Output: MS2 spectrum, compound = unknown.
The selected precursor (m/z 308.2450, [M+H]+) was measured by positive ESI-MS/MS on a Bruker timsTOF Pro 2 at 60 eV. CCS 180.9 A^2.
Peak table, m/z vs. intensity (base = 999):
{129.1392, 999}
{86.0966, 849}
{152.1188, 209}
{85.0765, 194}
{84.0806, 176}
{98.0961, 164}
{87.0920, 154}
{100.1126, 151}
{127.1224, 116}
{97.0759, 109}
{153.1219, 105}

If [M+H]+ is correct, the neutral compound is 308.2450 - 1.0073 = 307.2377 Da.
At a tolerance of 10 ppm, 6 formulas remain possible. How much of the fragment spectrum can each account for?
C16H29N5O +1.7 ppm, 97%
C13H30FN5O2 -2.1 ppm, 87%
C14H34N3O2P -3.7 ppm, 87%
C15H34ClN3O -4.3 ppm, 67%
C13H33N5OS -9.3 ppm, 87%
Looks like C16H29N5O is the answer: fragments fit, +1.7 ppm, RDBE 5.
Identify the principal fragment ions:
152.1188 C8H14N3+, loss of C8H16N2O
129.1392 C7H17N2+, loss of C9H13N3O
86.0966 C5H12N+, loss of C11H18N4O
85.0765 C4H9N2+, loss of C12H21N3O
84.0806 C5H10N+, loss of C11H20N4O
Fragment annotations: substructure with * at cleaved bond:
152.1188 *Nc1c(C)nn(C(C)C)c1C
129.1392 *N1CCN(CCC)CC1
85.0765 *N1CCN(*)CC1
Note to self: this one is CCCN1CCN(C(=O)Nc2c(C)nn(C(C)C)c2C)CC1, C16H29N5O.
